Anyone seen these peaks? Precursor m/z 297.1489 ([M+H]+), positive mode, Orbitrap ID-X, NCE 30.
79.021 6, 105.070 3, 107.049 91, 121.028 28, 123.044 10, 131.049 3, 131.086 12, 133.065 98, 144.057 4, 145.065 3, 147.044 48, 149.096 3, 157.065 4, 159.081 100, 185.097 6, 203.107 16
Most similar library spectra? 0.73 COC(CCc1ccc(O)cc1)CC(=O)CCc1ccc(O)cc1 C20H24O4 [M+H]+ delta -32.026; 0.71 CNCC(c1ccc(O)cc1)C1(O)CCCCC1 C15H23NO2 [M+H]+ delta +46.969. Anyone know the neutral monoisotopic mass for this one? 296.1412. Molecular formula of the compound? C19H20O3. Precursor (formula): C19H21O3+. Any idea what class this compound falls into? Phenylpropanoids and polyketides > Diarylheptanoids > Linear diarylheptanoids. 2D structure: O=C(C=Cc1ccc(O)cc1)CCCCc1ccc(O)cc1.
